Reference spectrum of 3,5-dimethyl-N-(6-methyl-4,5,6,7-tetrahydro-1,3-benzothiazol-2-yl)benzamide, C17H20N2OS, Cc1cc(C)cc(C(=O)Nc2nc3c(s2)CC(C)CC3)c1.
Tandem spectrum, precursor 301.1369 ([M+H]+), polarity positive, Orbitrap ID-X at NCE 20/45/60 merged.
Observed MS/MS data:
masses: [79.0539, 103.0538, 105.0696, 123.0801, 133.0647, 283.1270, 301.1367]
heights: [6, 3, 29, 16, 100, 4, 81]
assignment: [null, "C8H7+", "C8H9+", null, "C9H9O+", "C17H19N2S+", "C17H21N2OS+"]
